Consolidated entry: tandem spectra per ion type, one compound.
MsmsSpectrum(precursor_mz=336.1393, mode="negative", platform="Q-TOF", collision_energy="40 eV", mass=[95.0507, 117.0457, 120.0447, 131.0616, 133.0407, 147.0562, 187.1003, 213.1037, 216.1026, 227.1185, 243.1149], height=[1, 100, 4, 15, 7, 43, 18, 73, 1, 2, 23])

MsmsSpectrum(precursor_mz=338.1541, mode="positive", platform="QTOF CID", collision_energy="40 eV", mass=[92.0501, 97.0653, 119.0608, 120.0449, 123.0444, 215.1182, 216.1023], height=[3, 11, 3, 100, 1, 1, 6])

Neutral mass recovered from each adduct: 337.1466 from 336.1393 as [M-H]-; 337.1468 from 338.1541 as [M+H]+.
1. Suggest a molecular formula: C16H23N3O3S
2. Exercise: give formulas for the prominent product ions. from the [M-H]- precursor, 187.1003 C12H13NO-; 120.0447 C7H6NO-
3. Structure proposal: CN(C)S(C)(=O)=NC(=O)c1ccc(NC(=O)C2CC2(C)C)cc1
